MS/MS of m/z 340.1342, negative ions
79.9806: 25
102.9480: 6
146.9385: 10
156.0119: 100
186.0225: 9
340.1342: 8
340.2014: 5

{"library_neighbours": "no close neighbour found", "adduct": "[M-H]-", "candidate_formulas": "C15H23N3O4S (+1.6 ppm), C10H21ClF5N5 (+2.7 ppm), C20H20FNO3 (-3.7 ppm), C12H22ClF2N5O2 (-4.5 ppm); 29 CHNOPSFCl formulas within 5 ppm", "formula": "C15H23N3O4S", "rdbe": "6", "class": "Benzenesulfonamides", "smiles": "CCN1CCCC1CNC(=O)c1cc(S(N)(=O)=O)ccc1OC", "name": "Levosulpiride", "instrument": "Orbitrap ID-X", "collision_energy": "NCE 30"}
